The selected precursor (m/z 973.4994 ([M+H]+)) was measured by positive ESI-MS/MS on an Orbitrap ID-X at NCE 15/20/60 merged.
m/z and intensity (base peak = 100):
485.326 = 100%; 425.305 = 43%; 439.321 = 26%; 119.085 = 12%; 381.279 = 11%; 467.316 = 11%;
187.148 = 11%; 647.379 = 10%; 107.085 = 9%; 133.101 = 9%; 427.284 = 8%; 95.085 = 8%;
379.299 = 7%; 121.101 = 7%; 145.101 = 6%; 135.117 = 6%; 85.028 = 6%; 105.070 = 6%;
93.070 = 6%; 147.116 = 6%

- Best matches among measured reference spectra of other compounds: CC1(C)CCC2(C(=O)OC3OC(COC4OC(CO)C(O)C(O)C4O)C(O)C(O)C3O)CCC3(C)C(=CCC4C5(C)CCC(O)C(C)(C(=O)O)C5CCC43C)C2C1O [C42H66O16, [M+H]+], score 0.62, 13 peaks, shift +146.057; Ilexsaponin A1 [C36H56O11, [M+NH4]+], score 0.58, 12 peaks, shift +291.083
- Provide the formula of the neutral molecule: C48H76O20
- Likely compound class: Lipids and lipid-like molecules > Steroids and steroid derivatives
- Which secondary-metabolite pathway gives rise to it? Terpenoids > Triterpenoids
- Resolved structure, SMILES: C=C(C)C1CCC2(C(=O)OC3OC(COC4OC(CO)C(OC5OC(C)C(O)C(O)C5O)C(O)C4O)C(O)C(O)C3O)CCC3(C)C(CC(O)C4C5(C)C(CC(=O)O)OC(C)(C)C5CCC43C)C12
- Name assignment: Isochiisanoside
- Exam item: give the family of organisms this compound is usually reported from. Araliaceae
